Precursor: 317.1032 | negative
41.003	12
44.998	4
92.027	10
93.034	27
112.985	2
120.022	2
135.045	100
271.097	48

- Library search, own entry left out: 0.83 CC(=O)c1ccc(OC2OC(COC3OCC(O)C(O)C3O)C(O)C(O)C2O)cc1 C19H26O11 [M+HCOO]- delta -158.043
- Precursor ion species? [M+HCOO]-
- Determine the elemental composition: C16H16O4
- Annotate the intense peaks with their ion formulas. 271.097 C16H15O4-, 135.045 C8H7O2-, 93.034 C6H5O-, 92.027 C6H4O-, 41.003 C2HO-
- What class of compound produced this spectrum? Phenylpropanoids and polyketides / Linear 1,3-diarylpropanoids
- NP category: Shikimates and Phenylpropanoids; Flavonoids
- What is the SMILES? COc1cc(O)ccc1CCC(=O)c1ccc(O)cc1
- Best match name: Loureirin C
- Genus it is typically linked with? Dracaena
- Instrument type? Orbitrap ID-X, MSn scans merged into one pseudo-MS2
- Which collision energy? stepped or merged NCE 15/20/40/60
